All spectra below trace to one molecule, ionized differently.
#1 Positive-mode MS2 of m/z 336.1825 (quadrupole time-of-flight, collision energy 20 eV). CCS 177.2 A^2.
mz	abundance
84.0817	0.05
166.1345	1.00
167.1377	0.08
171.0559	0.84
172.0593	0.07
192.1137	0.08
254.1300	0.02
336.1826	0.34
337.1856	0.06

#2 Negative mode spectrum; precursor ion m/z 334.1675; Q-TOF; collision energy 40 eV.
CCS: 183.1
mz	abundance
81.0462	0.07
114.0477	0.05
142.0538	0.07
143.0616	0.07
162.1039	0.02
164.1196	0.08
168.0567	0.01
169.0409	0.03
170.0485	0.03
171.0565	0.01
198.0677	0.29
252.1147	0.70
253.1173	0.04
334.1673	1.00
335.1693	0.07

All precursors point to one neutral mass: 335.1752 from 336.1825 as [M+H]+, 335.1748 from 334.1675 as [M-H]-.
Assigned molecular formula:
C19H21N5O
Fragment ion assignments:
from the [M+H]+ precursor, 192.1137 C10H14N3O+; 171.0559 C10H7N2O+; 166.1345 C9H16N3+; 84.0817 C5H10N+
Elucidated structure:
Cc1cnn(C2CCN(C(=O)c3c[nH]nc3-c3ccccc3)CC2)c1
